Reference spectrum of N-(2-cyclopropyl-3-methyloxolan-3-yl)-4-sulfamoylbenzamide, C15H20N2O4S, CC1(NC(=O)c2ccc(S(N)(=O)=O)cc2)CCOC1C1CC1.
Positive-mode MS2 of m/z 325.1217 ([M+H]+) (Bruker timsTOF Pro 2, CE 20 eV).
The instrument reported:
325.1220;100, 125.0968;50, 184.0063;24, 201.0338;11, 124.1127;10, 307.1118;9
